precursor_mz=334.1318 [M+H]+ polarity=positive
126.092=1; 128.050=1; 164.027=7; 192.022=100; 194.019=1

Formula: C17H20ClN3O2
Smiles: Cc1[nH]c2ccc(Cl)cc2c1C(=O)NC1CCC(=O)NC1(C)C
Instrument: Bruker timsTOF Pro 2
Collision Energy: 40 eV
Ccs: 182.6
